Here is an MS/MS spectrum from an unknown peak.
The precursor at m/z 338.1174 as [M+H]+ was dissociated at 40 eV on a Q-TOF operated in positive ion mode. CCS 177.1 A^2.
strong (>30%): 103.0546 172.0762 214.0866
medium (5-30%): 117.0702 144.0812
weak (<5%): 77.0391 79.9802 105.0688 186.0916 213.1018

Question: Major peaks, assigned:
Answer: 214.0866 C13H12NO2+; 213.1018 C13H13N2O+; 186.0916 C12H12NO+; 172.0762 C11H10NO+; 144.0812 C10H10N+
Question: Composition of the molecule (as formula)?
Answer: C15H19N3O4S
Question: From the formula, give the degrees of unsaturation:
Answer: 8
Question: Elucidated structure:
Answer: Cc1nc(CCC(=O)NCCS(N)(=O)=O)oc1-c1ccccc1
Question: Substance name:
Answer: 3-(4-methyl-5-phenyl-1,3-oxazol-2-yl)-N-(2-sulfamoylethyl)propanamide
